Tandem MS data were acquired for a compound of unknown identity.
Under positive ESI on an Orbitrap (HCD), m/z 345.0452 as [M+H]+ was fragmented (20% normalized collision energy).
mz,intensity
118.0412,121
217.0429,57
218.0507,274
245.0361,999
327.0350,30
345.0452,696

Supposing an [M+H]+ ion, M works out to 345.0452 - 1.0073 = 344.0379 Da.
A 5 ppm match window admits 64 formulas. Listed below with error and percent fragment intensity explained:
C15H9FN4O3S 0.0 ppm, 100%
C9H8F4N4O6 -0.2 ppm, 100%
C17H13ClN2O2S -2.0 ppm, 100%
C12H7F3N4O5 +3.1 ppm, 100%
Tie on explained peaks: C17H13ClN2O2S vs C9H8F4N4O6. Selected C17H13ClN2O2S at -2.0 ppm, RDBE 12.
With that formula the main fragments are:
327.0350 C17H12ClN2OS+, loss of water (H2O)
245.0361 C14H10ClO2+, loss of C3H4N2S
218.0507 C11H10N2OS+, loss of C6H4ClO
217.0429 C11H9N2OS+, loss of C6H5ClO
Fragment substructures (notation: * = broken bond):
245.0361 *C(=O)c1ccc(COc2ccc(Cl)cc2)cc1
218.0507 *Cc1ccc(C(=O)Nc2nccs2)cc1
217.0429 *Cc1ccc(C(=O)Nc2nccs2)cc1
The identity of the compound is O=C(Nc1nccs1)c1ccc(COc2ccc(Cl)cc2)cc1, formula C17H13ClN2O2S.
